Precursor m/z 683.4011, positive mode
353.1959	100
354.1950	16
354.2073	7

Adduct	[2M+Na]+
Neutral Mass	330.2056
Formula	C18H26N4O2
Groups	amide, tertiary amine, furan, pyrazole
Smiles	CN(C)CCN(C(=O)c1ccc(Cn2cccn2)o1)C1CCCC1
Instrument	Bruker timsTOF Pro 2
Collision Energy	40 eV
Ccs	258.7
